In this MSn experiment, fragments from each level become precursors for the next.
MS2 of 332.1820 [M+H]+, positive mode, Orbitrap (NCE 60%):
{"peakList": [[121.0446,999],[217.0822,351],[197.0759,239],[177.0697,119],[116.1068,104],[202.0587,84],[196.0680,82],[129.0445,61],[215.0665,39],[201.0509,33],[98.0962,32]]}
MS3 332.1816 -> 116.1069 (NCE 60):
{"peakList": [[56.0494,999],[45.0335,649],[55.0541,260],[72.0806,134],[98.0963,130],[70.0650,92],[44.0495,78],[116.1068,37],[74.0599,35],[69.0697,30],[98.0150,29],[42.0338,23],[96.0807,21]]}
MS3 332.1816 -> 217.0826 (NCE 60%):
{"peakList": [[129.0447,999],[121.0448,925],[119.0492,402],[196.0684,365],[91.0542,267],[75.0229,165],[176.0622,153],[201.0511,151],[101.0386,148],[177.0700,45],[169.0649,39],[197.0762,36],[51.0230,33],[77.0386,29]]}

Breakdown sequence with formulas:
C20H24F2NO+ -(C14H10F2)-> C6H14NO+
C20H24F2NO+ -(C6H13NO)-> C14H11F2+
1. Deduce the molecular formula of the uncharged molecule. C20H23F2NO
2. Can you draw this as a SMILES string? CC(OCCN1CCCC1)(c1ccc(F)cc1)c1ccc(F)cc1
